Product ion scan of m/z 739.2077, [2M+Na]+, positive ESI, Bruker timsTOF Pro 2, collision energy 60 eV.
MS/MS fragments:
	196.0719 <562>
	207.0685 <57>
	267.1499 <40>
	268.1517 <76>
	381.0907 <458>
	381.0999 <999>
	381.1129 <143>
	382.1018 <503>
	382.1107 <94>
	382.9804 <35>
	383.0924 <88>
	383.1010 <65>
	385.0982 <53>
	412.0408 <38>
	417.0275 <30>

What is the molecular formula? C17H18N4O3S. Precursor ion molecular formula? C34H36N8NaO6S2+. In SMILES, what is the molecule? CCOc1ccc(S(=O)(=O)Nc2ccn(Cc3ccccn3)n2)cc1.
